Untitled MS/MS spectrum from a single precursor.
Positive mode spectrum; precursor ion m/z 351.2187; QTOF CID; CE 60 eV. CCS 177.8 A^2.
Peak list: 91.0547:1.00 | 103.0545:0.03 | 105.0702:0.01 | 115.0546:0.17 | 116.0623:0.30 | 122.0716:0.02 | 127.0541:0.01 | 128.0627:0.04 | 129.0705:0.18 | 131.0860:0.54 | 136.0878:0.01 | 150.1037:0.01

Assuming [M+H]+, what neutral mass results? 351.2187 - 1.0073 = 350.2114 Da.
Of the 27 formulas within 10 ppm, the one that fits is C21H26N4O (+2.2 ppm, RDBE 11).
Fragments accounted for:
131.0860 C10H11+, loss of C11H16N4O
129.0705 C10H9+, loss of C11H18N4O
128.0627 C10H8+, loss of C11H19N4O
116.0623 C9H8+, loss of C12H19N4O
115.0546 C9H7+, loss of C12H20N4O
103.0545 C8H7+, loss of C13H20N4O
91.0547 C7H7+, loss of C14H20N4O
For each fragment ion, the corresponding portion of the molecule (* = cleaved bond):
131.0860 *C1(c2ccccc2C)CC1
129.0705 *C1(c2ccccc2C)CC1
116.0623 *c1ccccc1C1(*)CC1
115.0546 *c1ccccc1C1(*)CC1
Verdict: Cc1ccc(N2CCCN(C(=O)C3(c4ccccc4C)CC3)CC2)nn1 (formula C21H26N4O).
